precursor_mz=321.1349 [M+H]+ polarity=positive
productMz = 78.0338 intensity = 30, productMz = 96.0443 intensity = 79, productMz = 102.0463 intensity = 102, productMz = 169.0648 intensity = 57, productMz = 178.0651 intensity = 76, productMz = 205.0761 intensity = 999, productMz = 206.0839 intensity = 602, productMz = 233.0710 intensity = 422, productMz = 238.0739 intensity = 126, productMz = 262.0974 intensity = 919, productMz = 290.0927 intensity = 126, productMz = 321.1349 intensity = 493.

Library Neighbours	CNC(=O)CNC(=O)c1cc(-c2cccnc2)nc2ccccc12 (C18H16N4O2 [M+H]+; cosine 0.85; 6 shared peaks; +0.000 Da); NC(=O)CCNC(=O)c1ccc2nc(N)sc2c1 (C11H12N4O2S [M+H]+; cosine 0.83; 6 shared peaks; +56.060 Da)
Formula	C18H16N4O2
Precursor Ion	C18H17N4O2+
Fragments	262.0974 C16H12N3O+; 206.0839 C14H10N2+; 205.0761 C14H9N2+
Smiles	C(=O)(CNC(=O)c1cc(-c2ccccn2)nc2ccccc12)NC
Instrument	Orbitrap ID-X, MSn scans merged into one pseudo-MS2
Collision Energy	stepped or merged NCE 20/30/40/60
